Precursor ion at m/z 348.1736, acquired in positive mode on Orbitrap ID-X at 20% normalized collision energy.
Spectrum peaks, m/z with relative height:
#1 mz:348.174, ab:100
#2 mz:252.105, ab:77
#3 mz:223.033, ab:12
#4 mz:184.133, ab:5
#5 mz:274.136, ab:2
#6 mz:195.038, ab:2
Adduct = [M+H]+
Formula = C18H25N3O2S
Smiles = CCc1nccn1CC1CCN(S(=O)(=O)c2ccc(C)cc2)CC1
